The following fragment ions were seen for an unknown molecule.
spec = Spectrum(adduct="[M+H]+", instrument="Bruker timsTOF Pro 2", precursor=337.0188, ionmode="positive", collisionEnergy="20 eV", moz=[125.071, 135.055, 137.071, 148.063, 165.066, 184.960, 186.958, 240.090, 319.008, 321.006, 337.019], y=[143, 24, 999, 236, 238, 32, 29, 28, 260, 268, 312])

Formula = C14H13BrN2O3
Smiles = n1(C)cccc(NC(=O)COc2ccc(Br)cc2)c1=O
